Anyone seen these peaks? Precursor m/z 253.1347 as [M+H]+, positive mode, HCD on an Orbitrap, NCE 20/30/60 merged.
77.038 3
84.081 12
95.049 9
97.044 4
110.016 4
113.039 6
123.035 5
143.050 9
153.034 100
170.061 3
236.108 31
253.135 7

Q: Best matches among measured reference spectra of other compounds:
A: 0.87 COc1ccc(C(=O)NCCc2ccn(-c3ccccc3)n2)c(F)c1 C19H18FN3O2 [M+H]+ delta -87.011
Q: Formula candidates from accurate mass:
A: C13H17FN2O2 (+0.1 ppm), C8H18ClFN6 (+3.5 ppm), C16H16N2O (+4.6 ppm); 7 CHNOPSFCl formulas within 5 ppm
Q: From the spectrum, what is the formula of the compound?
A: C13H17FN2O2
Q: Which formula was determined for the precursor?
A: C13H18FN2O2+
Q: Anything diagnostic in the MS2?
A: 77.038 = phenyl
Q: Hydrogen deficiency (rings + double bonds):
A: 6
Q: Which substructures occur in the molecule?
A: amide; methoxy; primary amine; benzene ring; aryl fluoride
Q: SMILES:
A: C(=O)(NCC1(CN)CC1)c1ccc(OC)c(F)c1
